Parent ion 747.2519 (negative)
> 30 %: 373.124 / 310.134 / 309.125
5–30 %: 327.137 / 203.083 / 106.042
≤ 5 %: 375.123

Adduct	[2M-H]-
Neutral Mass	374.1300
Formula	C19H22N2O4S
Smiles	CS(=O)Cc1ccc(CNC(=O)CNC(=O)Cc2ccc(O)cc2)cc1
Instrument	Bruker timsTOF Pro 2
Collision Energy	40 eV
Ccs	249.0
